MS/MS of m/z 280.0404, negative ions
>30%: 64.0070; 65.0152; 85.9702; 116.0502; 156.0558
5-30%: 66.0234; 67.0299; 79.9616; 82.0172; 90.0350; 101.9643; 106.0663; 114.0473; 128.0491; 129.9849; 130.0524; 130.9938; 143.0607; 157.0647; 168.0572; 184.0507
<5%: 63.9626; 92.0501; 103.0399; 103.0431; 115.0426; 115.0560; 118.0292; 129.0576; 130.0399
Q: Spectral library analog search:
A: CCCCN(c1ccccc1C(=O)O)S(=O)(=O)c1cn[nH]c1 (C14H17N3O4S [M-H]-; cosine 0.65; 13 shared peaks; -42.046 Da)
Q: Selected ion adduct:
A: [M-H]-
Q: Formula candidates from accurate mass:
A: C11H11N3O4S (+2.3 ppm), C8H15ClF3NO2S (+4.5 ppm), C12H12NO5P (+8.4 ppm); 44 CHNOPSFCl formulas within 10 ppm
Q: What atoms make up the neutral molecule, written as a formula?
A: C11H11N3O4S
Q: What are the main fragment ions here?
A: 116.0502 C8H6N-, 66.0234 C3H2N2-, 65.0152 C3HN2-
Q: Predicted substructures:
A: carboxylic acid; aniline nitrogen; sulfonamide; benzene ring; pyrazole
Q: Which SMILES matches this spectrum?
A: CN(c1ccccc1C(=O)O)S(=O)(=O)c1cn[nH]c1
Q: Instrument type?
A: Bruker timsTOF Pro 2
Q: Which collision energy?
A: 60 eV
Q: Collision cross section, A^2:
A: 154.9
